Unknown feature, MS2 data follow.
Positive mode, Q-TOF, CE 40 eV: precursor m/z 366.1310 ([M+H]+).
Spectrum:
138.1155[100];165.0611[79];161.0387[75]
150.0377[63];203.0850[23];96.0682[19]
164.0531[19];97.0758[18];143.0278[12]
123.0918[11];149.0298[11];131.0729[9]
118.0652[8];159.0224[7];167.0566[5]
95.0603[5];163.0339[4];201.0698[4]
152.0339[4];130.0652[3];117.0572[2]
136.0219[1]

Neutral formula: C17H23N3O2S2
Proposed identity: 4-{[3,5-dimethyl-1-(propan-2-yl)-1H-pyrazol-4-yl]sulfonyl}-3-methyl-3,4-dihydro-2H-1,4-benzothiazine
Write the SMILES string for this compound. Cc1nn(C(C)C)c(C)c1S(=O)(=O)N1c2ccccc2SCC1C
